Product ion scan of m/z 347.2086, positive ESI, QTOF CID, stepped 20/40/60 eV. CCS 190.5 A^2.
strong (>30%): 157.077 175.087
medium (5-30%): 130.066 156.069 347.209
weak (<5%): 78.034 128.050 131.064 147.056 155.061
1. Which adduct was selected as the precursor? [M+H]+
2. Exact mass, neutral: 346.2005
3. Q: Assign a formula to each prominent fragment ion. 175.087 C10H11N2O+, 157.077 C10H9N2+, 156.069 C10H8N2+, 147.056 C8H7N2O+, 130.066 C9H8N+, 128.050 C9H6N+
4. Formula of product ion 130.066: C9H8N+
5. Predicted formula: C18H26N4O3
6. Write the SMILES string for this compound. CCOC(=O)N1CCC(NC(=O)c2cccnc2N2CCCC2)CC1
